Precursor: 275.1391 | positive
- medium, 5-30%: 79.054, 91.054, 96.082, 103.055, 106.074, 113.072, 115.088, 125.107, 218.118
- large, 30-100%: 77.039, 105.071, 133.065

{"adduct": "[M+H]+", "neutral_mass": "274.1317", "candidate_formulas": "C15H18N2O3 (+0.3 ppm), C7H20ClFN6O2 (-0.8 ppm), C13H20F2N2S (+1.1 ppm), C14H23ClO3 (-6.4 ppm); 19 CHNOPSFCl formulas within 10 ppm", "formula": "C15H18N2O3", "fragments": "218.118 C13H16NO2+; 133.065 C9H9O+; 125.107 C7H13N2+; 113.072 C5H9N2O+; 105.071 C8H9+; 103.055 C8H7+; 79.054 C6H7+; 77.039 C6H5+", "smiles": "CC1CN(C(=O)C2(Oc3ccccc3)CC2)CC(=O)N1", "instrument": "Bruker timsTOF Pro 2", "collision_energy": "40 eV", "ccs": "163.5"}
